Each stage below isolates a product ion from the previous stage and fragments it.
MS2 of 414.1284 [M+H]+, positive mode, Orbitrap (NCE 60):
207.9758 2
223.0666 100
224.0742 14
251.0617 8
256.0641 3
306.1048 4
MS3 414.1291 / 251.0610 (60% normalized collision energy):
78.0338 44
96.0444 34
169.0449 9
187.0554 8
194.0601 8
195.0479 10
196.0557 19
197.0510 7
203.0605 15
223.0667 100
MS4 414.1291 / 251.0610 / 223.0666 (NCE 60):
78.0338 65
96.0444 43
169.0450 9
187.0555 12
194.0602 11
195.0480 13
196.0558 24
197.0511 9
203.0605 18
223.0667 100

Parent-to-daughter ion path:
C21H21FN3O3S+, minus C6H13NO2S gives C15H8FN2O+, minus CO gives C14H8FN2+
Give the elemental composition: C21H20FN3O3S
Enter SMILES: c1cc2c(C(=O)NC(CCSC)C(=O)OC)cc(-c3ccccn3)nc2cc1F
